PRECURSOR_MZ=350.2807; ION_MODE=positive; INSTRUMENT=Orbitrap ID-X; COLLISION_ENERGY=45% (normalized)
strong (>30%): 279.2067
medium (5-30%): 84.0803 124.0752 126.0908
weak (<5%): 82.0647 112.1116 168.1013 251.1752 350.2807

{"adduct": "[M+H]+", "formula": "C20H35N3O2", "fragments": "279.2067 C16H27N2O2+; 126.0908 C7H12NO+; 84.0803 C5H10N+", "diagnostic_ions": "84.0803 = tetrahydropyridinium (piperidine type)", "smiles": "CC(=O)N1CCC(CC(=O)N2CCCCC2CCN2CCCC2)CC1", "name": "2-(1-ACETYLPIPERIDIN-4-YL)-1-{2-[2-(PYRROLIDIN-1-YL)ETHYL]PIPERIDIN-1-YL}ETHAN-1-ONE"}
